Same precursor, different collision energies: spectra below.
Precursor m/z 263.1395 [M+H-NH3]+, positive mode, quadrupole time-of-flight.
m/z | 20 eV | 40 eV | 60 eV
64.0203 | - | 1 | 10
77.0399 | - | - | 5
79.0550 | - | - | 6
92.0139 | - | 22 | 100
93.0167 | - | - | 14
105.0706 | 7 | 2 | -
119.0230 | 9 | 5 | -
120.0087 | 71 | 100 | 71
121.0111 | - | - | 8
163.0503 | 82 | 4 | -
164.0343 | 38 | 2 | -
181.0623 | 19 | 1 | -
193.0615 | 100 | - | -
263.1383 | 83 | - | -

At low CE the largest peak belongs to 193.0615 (C9H9N2O3+); by high CE, 92.0139 (C5H2NO+) is largest.
Q: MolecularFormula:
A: C14H21N3O3
Q: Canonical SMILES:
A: CC(C)(C)C1CN(C(=O)c2ccc(C(N)=O)[nH]2)CCO1
